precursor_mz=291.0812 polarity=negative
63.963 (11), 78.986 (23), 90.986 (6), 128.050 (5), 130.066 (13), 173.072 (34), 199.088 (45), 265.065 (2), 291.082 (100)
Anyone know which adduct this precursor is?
[M-H]-
Which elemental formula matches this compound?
C14H16N2O3S
Note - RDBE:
8
Detected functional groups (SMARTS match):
amide, sulfone, benzene ring, indole
In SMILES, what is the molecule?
O=C(Cc1c[nH]c2ccccc12)N1CCS(=O)(=O)CC1
Name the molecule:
4-[2-(1H-indol-3-yl)acetyl]-1lambda6-thiomorpholine-1,1-dione
Instrument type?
Bruker timsTOF Pro 2
CE:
20/40/60 eV combined
Collision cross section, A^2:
159.8
